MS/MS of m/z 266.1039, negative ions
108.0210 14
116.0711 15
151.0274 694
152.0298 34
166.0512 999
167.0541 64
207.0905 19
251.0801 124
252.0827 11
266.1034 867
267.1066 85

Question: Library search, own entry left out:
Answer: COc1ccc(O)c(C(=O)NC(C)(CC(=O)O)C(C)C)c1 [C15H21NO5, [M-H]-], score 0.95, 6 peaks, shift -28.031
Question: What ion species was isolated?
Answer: [M-H]-
Question: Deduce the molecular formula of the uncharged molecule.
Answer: C13H17NO5
Question: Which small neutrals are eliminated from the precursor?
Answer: CH3 (a methyl radical) to 251.0801
Question: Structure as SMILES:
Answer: c1(O)ccc(OC)cc1C(=O)NCC(C)(C)C(=O)O
Question: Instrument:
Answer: Bruker timsTOF Pro 2
Question: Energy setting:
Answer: 20 eV
Question: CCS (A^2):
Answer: 161.1
